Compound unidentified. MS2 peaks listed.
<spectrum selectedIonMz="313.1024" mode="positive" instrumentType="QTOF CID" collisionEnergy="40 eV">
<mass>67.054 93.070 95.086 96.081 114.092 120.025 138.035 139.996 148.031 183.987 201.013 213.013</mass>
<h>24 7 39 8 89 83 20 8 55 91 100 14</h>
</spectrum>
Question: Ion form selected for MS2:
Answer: [M+H]+
Question: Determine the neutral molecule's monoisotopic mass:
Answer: 312.0944
Question: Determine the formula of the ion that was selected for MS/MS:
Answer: C14H18FN2O3S+
Question: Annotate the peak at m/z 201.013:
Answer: C7H6FN2O2S+
Question: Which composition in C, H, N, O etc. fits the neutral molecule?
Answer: C14H17FN2O3S
Question: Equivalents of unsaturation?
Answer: 7
Question: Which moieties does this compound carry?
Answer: alcohol; nitrile; sulfonamide; benzene ring; piperidine; aryl fluoride
Question: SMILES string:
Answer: CC1CCC(CO)CN1S(=O)(=O)c1cccc(F)c1C#N
